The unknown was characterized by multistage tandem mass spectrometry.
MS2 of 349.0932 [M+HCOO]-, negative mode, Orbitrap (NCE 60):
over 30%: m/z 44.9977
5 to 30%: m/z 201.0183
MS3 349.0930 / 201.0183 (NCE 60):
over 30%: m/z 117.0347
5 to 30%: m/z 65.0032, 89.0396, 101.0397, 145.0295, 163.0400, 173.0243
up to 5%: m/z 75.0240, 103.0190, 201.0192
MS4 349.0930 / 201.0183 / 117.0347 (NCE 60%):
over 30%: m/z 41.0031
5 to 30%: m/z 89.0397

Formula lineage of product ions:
C17H17O8-, minus C6H12O4 gives C11H5O4-
1. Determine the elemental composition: C16H16O6
2. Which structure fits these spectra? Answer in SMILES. CC(C)(O)C(O)COc1c2ccoc2cc2oc(=O)ccc12
3. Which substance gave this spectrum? Oxypeucedanin
